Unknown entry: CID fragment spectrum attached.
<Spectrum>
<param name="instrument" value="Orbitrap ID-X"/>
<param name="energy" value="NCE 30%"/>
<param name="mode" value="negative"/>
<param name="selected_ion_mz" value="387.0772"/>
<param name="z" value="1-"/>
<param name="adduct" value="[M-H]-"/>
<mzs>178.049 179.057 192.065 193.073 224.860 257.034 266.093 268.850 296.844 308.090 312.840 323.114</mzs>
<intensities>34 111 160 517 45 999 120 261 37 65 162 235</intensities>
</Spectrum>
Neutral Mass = 388.0841
Precursor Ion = C17H15N4O5S-
Fragments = 257.034 C8H9N4O4S-; 193.073 C8H9N4O2-; 192.065 C8H8N4O2-
Formula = C17H16N4O5S
Rdbe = 12
Groups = phenol, benzene ring, imidazole, pyrimidine, alkyne
Smiles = Cn1c(=O)c2c(nc(S(C)(=O)=O)n2C)n(CC#Cc2cccc(O)c2)c1=O
